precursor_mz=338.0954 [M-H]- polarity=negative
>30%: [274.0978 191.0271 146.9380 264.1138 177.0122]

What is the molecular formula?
C18H17N3O2S
Q: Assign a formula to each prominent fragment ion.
191.0271 C9H7N2OS-, 177.0122 C8H5N2OS-
Annotated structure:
Cc1cc(C)cc(NC(=O)CSc2ccc(-c3ccco3)nn2)c1
Instrument:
Orbitrap ID-X
Energy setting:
NCE 30%
